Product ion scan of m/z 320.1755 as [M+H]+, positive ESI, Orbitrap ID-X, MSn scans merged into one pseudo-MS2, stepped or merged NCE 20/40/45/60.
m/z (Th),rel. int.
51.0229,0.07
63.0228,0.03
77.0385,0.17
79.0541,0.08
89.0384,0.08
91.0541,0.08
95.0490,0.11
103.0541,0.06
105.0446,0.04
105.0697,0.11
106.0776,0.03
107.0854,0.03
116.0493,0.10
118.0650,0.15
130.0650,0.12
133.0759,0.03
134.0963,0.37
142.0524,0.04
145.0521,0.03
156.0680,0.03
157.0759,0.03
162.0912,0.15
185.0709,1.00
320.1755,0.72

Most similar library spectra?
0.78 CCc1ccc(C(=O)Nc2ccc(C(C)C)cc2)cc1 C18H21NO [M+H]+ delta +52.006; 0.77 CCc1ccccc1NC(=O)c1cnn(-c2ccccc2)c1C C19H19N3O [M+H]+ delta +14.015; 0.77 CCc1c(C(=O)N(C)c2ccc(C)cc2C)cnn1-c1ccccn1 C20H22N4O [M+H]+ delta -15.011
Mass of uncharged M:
319.1685
Formula:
C20H21N3O
Which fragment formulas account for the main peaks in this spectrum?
185.0709 C11H9N2O+; 134.0963 C9H12N+; 77.0385 C6H5+
Are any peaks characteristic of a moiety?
77.0385 = phenyl
Assigned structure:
Cc1ccc(N(C)C(=O)c2cnn(-c3ccccc3)c2C)c(C)c1
